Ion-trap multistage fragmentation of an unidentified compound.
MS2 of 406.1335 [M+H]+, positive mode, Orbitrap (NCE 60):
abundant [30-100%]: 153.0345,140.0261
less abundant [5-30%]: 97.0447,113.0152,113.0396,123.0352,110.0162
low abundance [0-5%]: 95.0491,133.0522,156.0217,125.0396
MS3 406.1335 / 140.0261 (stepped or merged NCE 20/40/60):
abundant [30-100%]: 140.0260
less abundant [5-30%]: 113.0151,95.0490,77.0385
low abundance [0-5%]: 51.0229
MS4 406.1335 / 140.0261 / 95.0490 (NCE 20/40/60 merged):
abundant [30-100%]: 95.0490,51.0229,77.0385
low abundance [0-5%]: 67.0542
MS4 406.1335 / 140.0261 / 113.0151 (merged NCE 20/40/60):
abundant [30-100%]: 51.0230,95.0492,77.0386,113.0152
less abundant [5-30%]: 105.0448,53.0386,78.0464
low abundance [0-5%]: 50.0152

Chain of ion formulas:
C20H22ClFN3O3+, minus C13H15FN2O3 gives C7H7ClN+, minus CHN gives C6H6Cl+
What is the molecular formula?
C20H21ClFN3O3
Candidate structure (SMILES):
COc1ccc(F)cc1C(=O)N1CCN(C(C(N)=O)c2ccc(Cl)cc2)CC1
